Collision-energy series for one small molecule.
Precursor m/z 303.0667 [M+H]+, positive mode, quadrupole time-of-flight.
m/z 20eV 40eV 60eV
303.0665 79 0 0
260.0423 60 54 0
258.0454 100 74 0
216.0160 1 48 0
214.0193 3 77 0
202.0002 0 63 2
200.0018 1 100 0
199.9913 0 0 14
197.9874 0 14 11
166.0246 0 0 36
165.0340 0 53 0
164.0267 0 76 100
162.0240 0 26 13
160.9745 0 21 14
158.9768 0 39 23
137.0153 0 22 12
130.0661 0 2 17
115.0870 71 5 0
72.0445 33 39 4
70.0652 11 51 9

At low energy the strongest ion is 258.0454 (C12H14Cl2NO+), but at high energy 164.0267 (C9H7ClN+) outgrows it.
Which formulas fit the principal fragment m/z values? 258.0454 C12H14Cl2NO+, 214.0193 C10H10Cl2N+, 200.0018 C9H8Cl2N+, 197.9874 C9H6Cl2N+, 164.0267 C9H7ClN+, 162.0240 C10H7Cl+, 158.9768 C7H5Cl2+, 137.0153 C8H6Cl+. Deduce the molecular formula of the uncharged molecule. C13H16Cl2N2O2. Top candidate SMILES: C(N)(=O)C(C)N1CCOC(c2ccc(Cl)c(Cl)c2)C1.
